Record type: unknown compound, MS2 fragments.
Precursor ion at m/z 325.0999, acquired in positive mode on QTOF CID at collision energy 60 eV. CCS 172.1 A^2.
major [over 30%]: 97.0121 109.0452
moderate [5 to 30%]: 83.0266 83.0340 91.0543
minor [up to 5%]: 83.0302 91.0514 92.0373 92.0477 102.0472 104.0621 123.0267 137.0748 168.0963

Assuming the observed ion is [M+Na]+, M is 325.0999 - 22.9892 = 302.1107 Da.
47 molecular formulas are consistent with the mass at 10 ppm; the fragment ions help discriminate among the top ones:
C13H17ClF2N4 -1.0 ppm, 79%
C11H13F3N6O +1.3 ppm, 100%
C13H19FN2O3S +2.1 ppm, 100%
C11H16F2N6S -6.1 ppm, 100%
No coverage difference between C13H19FN2O3S and C11H13F3N6O was observed; formula = C13H19FN2O3S (+2.1 ppm, RDBE 5).
Peak-by-peak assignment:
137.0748 C4H13N2OS+, loss of C9H6FNaO2
109.0452 C7H6F+, loss of C6H13N2NaO3S; fluorobenzyl
92.0477 C4H7NNa+, loss of C9H12FNO3S
91.0543 C7H7+, loss of C6H12FN2NaO3S; benzyl/tropylium
Substructure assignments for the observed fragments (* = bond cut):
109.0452 *Cc1ccccc1F
91.0543 *Cc1ccccc1*
Top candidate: N-ethyl-2-[N-ethyl(2-fluorophenyl)methanesulfonamido]acetamide, C13H19FN2O3S, SMILES CCNC(=O)CN(CC)S(=O)(=O)Cc1ccccc1F
